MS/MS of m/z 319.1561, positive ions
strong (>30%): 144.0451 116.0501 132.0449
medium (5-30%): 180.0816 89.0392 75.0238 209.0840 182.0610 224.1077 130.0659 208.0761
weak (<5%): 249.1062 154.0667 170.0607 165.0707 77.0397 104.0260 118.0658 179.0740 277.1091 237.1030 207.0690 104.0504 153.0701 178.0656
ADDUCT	[M+H]+
FORMULA	C19H18N4O
DIAGNOSTIC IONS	77.0397 = phenyl
GROUPS	amide; benzene ring
SMILES	CC1CCc2ccccc2N1C(=O)c1cccc(-n2ccnn2)c1
INSTRUMENT	Bruker timsTOF Pro 2
COLLISION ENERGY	40 eV
CCS	174.6
